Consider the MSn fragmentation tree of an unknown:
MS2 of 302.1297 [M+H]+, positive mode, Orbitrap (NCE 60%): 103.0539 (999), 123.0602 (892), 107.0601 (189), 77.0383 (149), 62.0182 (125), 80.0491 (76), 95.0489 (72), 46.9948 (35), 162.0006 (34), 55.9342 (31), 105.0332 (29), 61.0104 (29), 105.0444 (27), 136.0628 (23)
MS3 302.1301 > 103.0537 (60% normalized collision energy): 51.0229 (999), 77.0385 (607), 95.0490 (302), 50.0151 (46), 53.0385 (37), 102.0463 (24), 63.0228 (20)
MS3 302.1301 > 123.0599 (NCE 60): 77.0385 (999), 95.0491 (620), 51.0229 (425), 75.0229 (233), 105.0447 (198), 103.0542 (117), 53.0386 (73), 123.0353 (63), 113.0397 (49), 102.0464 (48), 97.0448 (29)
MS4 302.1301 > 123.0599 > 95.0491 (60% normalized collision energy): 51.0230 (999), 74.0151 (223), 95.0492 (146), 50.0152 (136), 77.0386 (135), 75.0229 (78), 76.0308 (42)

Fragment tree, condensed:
C16H17FN3O2+ -(C8H10FN3O2)-> C8H7+
C16H17FN3O2+ -(C8H9N3O2)-> C8H8F+
{"formula": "C16H16FN3O2", "smiles": "c1(C(=O)NCCc2ccc(F)cc2)cc2c(nn1)CCOC2"}
